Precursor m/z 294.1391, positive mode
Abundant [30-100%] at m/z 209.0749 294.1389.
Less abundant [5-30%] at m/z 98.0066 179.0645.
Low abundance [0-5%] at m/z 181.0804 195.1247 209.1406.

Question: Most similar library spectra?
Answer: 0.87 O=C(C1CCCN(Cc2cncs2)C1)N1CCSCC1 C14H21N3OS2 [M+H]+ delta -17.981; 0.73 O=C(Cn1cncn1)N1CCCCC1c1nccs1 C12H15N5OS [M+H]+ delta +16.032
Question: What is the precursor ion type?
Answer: [M+H]+
Question: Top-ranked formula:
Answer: C13H19N5OS
Question: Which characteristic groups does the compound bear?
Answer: tertiary amine, piperidine, thiazole
Question: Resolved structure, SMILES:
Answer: CN(C)c1noc(C2CCN(Cc3cncs3)CC2)n1
Question: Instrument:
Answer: Bruker timsTOF Pro 2
Question: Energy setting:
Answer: 20 eV
Question: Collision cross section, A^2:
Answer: 166.0
